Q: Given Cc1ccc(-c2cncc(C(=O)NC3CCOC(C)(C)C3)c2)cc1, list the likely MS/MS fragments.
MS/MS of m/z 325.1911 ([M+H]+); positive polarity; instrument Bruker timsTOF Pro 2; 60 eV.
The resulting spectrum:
mass/charge | INTENSITY | Ion
----- | ----- | -----
78.035 | 9 | C5H4N+
91.055 | 5 | C7H7+
115.055 | 8 | 
127.055 | 5 | 
128.063 | 25 | 
141.071 | 13 | 
154.066 | 27 | C11H8N+
155.073 | 21 | C11H9N+
167.074 | 23 | C12H9N+
168.082 | 94 | C12H10N+
170.097 | 100 | C12H12N+
186.092 | 5 | C12H12NO+
195.094 | 9 | C13H11N2+
198.092 | 9 | C13H12NO+
208.108 | 5 | 
213.103 | 61 | C13H13N2O+
224.098 | 6 | 
239.119 | 6 | C15H15N2O+
251.118 | 10 | C16H15N2O+
